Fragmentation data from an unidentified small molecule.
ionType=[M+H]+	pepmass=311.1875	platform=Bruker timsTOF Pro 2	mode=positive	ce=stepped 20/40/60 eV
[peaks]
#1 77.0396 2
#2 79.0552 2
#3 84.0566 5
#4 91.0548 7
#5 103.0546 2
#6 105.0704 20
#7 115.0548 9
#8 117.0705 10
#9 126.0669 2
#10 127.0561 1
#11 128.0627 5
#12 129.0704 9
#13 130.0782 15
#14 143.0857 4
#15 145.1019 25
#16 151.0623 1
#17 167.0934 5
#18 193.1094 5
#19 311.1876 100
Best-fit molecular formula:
C18H22N4O
Identify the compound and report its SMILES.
C1CC1N(C(=O)c1cnnn1C)C1CC(c2ccccc2C)C1
